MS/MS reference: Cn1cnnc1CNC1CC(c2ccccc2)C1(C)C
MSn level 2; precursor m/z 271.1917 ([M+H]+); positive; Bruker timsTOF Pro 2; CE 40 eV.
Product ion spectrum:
mzs: [84.0555, 91.0546, 105.0694, 113.0825, 115.0543, 117.0701, 129.0700, 131.0857, 159.1169]
intensities: [69, 23, 3, 2, 13, 100, 6, 20, 10]
